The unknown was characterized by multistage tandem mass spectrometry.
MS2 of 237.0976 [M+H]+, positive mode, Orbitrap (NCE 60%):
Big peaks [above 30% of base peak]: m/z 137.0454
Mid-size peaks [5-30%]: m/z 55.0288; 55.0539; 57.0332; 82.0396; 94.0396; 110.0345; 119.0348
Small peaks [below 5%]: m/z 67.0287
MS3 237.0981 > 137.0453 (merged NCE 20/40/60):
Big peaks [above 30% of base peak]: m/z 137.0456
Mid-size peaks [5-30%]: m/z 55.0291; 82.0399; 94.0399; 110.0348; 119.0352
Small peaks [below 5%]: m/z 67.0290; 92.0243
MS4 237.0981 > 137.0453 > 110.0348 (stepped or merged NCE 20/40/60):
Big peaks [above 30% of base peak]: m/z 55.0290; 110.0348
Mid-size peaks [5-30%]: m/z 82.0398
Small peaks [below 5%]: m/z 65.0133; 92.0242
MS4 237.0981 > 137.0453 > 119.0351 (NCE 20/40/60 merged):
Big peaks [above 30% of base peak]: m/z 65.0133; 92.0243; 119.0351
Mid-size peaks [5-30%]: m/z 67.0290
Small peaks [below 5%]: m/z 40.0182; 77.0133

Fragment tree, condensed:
C10H13N4O3+ -(C5H8O2)-> C5H5N4O+ -(CHN)-> C4H4N3O+
C10H13N4O3+ -(C5H8O2)-> C5H5N4O+ -(H2O)-> C5H3N4+
{"formula": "C10H12N4O3", "name": "didanosine", "smiles": "c12[nH]cnc(=O)c1ncn2C1CCC(CO)O1"}
